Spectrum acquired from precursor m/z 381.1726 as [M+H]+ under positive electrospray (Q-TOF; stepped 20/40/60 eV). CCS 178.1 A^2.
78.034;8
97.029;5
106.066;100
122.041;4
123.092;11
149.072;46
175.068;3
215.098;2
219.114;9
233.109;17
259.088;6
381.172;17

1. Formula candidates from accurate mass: C18H30F2O2S2 (-0.5 ppm), C21H21FN4O2 (+1.2 ppm), C18H31ClFO3P (-7.9 ppm); 96 CHNOPSFCl formulas within 10 ppm
2. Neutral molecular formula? C21H21FN4O2
3. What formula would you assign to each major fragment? 259.088 C14H12FN2O2+; 233.109 C13H14FN2O+; 219.114 C12H15N2O2+; 123.092 C7H11N2+; 106.066 C7H8N+; 97.029 C5H5O2+; 78.034 C5H4N+
4. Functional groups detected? amide, benzene ring, pyridine, pyrazole, aryl fluoride
5. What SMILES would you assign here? CC(NC(=O)C1CCOC1c1cnn(-c2ccccc2F)c1)c1ccccn1
